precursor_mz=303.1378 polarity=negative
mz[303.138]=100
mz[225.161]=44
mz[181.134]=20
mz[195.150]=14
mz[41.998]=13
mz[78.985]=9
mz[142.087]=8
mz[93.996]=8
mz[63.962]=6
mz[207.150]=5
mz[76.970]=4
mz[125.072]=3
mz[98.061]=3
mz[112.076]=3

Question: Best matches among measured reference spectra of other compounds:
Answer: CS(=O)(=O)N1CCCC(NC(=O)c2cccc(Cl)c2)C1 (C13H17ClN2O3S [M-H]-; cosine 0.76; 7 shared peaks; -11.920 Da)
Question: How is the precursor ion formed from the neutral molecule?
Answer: [M-H]-
Question: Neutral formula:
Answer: C13H24N2O4S
Question: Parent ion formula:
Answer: C13H23N2O4S-
Question: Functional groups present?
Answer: amide; sulfonamide; piperidine
Question: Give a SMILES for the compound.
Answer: CC1CC(C(=O)NC2CCCN(S(C)(=O)=O)C2)CCO1
Question: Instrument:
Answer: Orbitrap ID-X
Question: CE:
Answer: NCE 20/45/60 merged
